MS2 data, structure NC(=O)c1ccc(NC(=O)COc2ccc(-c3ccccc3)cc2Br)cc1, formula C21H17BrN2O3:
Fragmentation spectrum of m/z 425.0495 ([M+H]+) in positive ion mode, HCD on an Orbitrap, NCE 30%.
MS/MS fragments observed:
120.0439, 1000 (C7H6NO+)
247.9830, 958 (C12H9BrO+)
177.0655, 929 (C9H9N2O2+)
106.0647, 471 (C7H8N+)
425.0492, 460 (C21H18BrN2O3+)
260.9908, 433 (C13H10BrO+)
182.0724, 311 (C13H10O+)
408.0232, 308 (C21H15BrNO3+)
137.0704, 291 (C7H9N2O+)
183.0801, 231 (C13H11O+)
178.0735, 221 (C9H10N2O2+)
